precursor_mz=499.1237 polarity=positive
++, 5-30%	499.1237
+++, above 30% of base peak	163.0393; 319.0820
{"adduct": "[M+H-H2O]+", "neutral_mass": "516.1268", "formula": "C25H24O12", "precursor_ion": "C25H23O11+", "class": "Alcohols and polyols", "np_class": "Shikimates and Phenylpropanoids; Phenylpropanoids (C6-C3)", "name": "Dicaffeoylquinic acid", "smiles": "O=C(C=Cc1ccc(O)c(O)c1)OC1CC(O)(C(=O)O)CC(OC(=O)C=Cc2ccc(O)c(O)c2)C1O", "reported_from": "Ipomoea batatas, Solidago canadensis, among others", "instrument": "Orbitrap ID-X", "collision_energy": "NCE 20%"}
